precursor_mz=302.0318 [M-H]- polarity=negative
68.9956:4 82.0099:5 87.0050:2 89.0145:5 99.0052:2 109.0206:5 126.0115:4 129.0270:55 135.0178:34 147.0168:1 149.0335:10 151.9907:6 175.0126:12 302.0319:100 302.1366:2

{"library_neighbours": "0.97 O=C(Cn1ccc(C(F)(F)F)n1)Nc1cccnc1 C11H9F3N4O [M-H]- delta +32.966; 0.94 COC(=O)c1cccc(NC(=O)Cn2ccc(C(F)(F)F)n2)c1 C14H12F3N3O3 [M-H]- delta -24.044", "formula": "C12H9ClF3N3O", "smiles": "O=C(Cn1ccc(C(F)(F)F)n1)Nc1cccc(Cl)c1", "instrument": "Bruker timsTOF Pro 2", "collision_energy": "stepped 20/40/60 eV", "ccs": "163.1"}
